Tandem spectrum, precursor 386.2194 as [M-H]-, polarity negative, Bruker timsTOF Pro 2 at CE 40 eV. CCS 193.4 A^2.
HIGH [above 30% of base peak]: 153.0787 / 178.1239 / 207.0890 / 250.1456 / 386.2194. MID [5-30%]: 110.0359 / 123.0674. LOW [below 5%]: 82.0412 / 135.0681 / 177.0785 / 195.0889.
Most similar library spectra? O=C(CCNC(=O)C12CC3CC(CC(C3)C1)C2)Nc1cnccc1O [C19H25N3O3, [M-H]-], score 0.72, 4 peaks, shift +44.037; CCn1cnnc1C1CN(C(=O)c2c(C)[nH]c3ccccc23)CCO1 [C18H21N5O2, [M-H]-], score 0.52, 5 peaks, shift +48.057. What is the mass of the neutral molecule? 387.2270. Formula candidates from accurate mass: C18H31F2N5S (-0.4 ppm), C20H29N5O3 (-0.9 ppm), C11H31FN9O3P (-1.2 ppm), C14H34ClN5O5 (+4.7 ppm), C13H34N5O6P (+5.2 ppm); 46 CHNOPSFCl formulas within 10 ppm. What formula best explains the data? C20H29N5O3. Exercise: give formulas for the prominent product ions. 207.0890 C9H11N4O2-, 178.1239 C11H16NO-, 177.0785 C8H9N4O-, 153.0787 C6H9N4O-, 135.0681 C6H7N4-, 123.0674 C5H7N4-, 110.0359 C4H4N3O-, 82.0412 C3H4N3-. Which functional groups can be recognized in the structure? amide; morpholine. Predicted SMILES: O=C(CCNC(=O)C12CC3CC(CC(C3)C1)C2)N1CCOCC1c1nc[nH]n1. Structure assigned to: N-{3-oxo-3-[3-(1H-1,2,4-triazol-3-yl)morpholin-4-yl]propyl}adamantane-1-carboxamide.
